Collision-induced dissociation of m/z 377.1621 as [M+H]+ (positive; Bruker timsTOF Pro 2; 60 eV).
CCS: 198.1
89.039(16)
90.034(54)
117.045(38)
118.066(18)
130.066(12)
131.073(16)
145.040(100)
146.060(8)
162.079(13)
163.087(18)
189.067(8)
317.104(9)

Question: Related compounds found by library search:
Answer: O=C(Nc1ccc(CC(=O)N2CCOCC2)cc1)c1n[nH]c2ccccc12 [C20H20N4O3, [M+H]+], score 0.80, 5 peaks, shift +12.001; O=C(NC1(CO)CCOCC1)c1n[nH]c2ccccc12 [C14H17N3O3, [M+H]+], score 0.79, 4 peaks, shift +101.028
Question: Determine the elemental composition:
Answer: C21H20N4O3
Question: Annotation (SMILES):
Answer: c1cccc2c(=O)c(C(=O)Nc3ccc4c(c3)CCC(=O)N4CCC)n[nH]c12
Question: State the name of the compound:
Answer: 4-oxo-N-(2-oxo-1-propyl-1,2,3,4-tetrahydroquinolin-6-yl)-1,4-dihydrocinnoline-3-carboxamide
